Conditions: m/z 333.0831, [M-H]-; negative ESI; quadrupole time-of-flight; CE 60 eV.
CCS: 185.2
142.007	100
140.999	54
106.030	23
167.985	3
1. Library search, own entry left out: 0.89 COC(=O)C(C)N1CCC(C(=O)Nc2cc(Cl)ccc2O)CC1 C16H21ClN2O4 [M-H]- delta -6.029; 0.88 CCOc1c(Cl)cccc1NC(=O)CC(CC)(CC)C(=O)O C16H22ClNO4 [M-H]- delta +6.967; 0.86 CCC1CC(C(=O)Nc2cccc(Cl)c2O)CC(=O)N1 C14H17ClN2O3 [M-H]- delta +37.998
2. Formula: C14H17ClF2N2O3
3. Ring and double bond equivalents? 6
4. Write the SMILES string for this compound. O=C(NCC(F)F)Nc1cc(Cl)ccc1OCC1CCOC1
